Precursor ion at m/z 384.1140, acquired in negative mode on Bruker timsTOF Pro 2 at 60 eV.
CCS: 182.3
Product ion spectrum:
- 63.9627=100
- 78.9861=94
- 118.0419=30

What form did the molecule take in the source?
[M-H]-
Which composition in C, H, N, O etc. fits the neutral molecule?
C18H19N5O3S
Proposed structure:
CS(=O)(=O)N1Cc2ccccc2CC1C(=O)NCc1nnc2ccccn12
